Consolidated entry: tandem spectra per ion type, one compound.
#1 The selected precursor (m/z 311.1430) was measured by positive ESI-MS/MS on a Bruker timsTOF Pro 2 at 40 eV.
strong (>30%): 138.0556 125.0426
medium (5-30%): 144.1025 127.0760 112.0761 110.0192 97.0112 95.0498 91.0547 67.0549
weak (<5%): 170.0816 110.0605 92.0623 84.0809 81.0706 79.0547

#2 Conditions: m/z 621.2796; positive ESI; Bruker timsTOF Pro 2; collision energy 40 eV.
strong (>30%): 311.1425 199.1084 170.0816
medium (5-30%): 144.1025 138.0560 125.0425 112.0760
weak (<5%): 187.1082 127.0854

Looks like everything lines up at 310.1357 from 311.1430 as [M+H]+; 310.1362 from 621.2796 as [2M+H]+ neutral.
{"formula": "C15H22N2O3S", "fragments": "from the [M+H]+ precursor, 138.0556 C7H8NO2+; 125.0426 C7H9S+; 112.0761 C6H10NO+; 97.0112 C5H5S+; 95.0498 C6H7O+", "smiles": "c1(CC)ccc(CNC(=O)NC2CCC(C(=O)OC)C2)s1"}
